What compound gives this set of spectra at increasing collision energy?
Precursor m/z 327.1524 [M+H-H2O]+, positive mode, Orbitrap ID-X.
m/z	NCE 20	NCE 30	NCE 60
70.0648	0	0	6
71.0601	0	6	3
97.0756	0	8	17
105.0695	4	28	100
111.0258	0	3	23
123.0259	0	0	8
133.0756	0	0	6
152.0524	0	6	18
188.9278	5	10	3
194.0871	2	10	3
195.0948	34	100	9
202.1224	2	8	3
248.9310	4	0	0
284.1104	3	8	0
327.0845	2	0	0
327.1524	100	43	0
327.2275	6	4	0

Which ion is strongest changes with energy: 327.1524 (C19H23N2OS+) at the low end, 105.0695 (C8H9+) at the high end.
{"fragments": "195.0948 C10H15N2S+, 152.0524 C8H10NS+, 111.0258 C6H7S+, 105.0695 C8H9+, 97.0756 C5H9N2+", "formula": "C19H24N2O2S", "smiles": "Cc1cccc(CC(=O)N2CCN(CC(O)c3cccs3)CC2)c1"}
